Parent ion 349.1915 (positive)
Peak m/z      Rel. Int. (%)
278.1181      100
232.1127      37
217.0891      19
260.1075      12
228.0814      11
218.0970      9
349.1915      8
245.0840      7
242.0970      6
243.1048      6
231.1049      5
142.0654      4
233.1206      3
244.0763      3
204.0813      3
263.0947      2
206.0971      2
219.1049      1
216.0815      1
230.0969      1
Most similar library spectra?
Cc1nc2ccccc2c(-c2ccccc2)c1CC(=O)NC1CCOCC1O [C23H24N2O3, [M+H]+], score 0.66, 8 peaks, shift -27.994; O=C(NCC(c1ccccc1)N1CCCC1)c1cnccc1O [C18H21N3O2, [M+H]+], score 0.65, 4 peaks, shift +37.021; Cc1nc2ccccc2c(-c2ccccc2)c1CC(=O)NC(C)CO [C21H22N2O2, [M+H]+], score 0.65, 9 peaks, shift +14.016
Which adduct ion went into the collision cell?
[M+H]+
MONOISOTOPIC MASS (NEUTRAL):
348.1838
Which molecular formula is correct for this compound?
C22H24N2O2
PRECURSOR_FORMULA:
C22H25N2O2+
Identify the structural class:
Benzenoids > Benzene and substituted derivatives > Styrenes
Which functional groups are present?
carboxylic acid; tertiary amine; benzene ring; pyridine; pyrrolidine
What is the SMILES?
Cc1ccc(C(=CCN2CCCC2)c2cccc(C=CC(=O)O)n2)cc1
Assigned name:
Acrivastine
MS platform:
Orbitrap ID-X
Which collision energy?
NCE 15/20/30/60 merged
